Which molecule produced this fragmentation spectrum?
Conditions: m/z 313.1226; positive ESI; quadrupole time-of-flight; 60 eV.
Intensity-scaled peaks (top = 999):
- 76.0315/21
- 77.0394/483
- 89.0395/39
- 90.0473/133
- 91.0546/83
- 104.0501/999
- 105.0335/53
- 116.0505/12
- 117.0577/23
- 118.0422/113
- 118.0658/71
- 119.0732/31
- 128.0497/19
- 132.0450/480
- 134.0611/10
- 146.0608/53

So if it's [M+H]+, the molecule itself is 313.1226 - 1.0073 = 312.1153 Da.
formula_candidates=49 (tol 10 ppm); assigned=C14H20N2O4S; error=+3.0 ppm; rdbe=6
Can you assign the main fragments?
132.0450 C8H6NO+, loss of C6H15NO3S
118.0658 C8H8N+, loss of C6H13NO4S
118.0422 C8H6O+, loss of C6H15N2O3S
104.0501 C7H6N+, loss of C7H15NO4S
91.0546 C7H7+, loss of C7H14N2O4S; benzyl/tropylium
90.0473 C7H6+, loss of C7H15N2O4S
77.0394 C6H5+, loss of C8H16N2O4S; phenyl
Here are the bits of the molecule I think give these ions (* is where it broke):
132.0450 *NCc1ccc(C(*)=O)cc1
118.0422 *Cc1ccc(C(*)=O)cc1
104.0501 *NCc1ccc(*)cc1
91.0546 *Cc1ccc(*)cc1
In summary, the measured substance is CCS(=O)(=O)NCc1ccc(C(=O)N2CC(C)(O)C2)cc1, of composition C14H20N2O4S.
